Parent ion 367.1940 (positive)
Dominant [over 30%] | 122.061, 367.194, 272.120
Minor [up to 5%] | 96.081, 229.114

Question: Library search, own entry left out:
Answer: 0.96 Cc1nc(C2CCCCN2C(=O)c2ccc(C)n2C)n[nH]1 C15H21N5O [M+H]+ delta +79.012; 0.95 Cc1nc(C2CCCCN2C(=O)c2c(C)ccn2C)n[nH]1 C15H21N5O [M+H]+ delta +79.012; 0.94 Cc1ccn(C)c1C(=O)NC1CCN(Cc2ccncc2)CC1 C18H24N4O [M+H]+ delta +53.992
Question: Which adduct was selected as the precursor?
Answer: [M+H]+
Question: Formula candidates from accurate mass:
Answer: C15H31ClN4O2S (+3.0 ppm), C21H23FN4O (+3.1 ppm), C12H26F4N4O4 (-6.3 ppm); 54 CHNOPSFCl formulas within 10 ppm
Question: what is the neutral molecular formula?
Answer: C21H23FN4O
Question: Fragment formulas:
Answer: 272.120 C15H15FN3O+; 122.061 C7H8NO+; 96.081 C6H10N+
Question: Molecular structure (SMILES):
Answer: Cc1ccn(C)c1C(=O)N1CCCCC1c1nc(-c2cccc(F)c2)c[nH]1
Question: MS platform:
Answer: Bruker timsTOF Pro 2
Question: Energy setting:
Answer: 20 eV
Question: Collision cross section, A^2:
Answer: 189.8
